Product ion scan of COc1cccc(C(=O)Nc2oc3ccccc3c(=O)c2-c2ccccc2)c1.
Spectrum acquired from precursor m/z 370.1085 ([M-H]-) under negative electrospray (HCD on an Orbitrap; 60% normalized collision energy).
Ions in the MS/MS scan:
{44.9977 (8) 92.0261 (17)(C6H4O-) 117.0338 (2)(C8H5O-) 151.0391 (6) 165.0701 (10) 193.0649 (100)(C14H9O-) 206.0600 (2)(C14H8NO-) 234.0551 (35)(C15H8NO2-) 235.0628 (23)(C15H9NO2-) 250.0864 (37)(C16H12NO2-) 278.0451 (3)(C16H8NO4-)}
